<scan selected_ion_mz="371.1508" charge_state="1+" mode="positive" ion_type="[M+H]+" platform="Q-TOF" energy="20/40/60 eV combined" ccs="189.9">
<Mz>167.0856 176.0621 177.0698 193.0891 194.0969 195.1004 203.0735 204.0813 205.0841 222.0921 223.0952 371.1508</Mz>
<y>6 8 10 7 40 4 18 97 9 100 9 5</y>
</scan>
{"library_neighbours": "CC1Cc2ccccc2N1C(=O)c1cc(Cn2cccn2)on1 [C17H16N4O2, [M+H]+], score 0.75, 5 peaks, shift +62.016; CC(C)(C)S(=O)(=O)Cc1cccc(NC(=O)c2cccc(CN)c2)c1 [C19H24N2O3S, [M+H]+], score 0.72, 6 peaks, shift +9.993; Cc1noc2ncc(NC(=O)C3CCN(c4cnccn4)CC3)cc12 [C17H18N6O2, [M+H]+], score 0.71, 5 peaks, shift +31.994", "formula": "C22H18N4O2", "fragments": "222.0921 C15H12NO+; 204.0813 C15H10N+; 203.0735 C15H9N+; 194.0969 C14H12N+; 177.0698 C14H9+", "smiles": "O=C(c1cc(Cn2cccn2)on1)N1CC(c2ccccc2)c2ccccc21"}
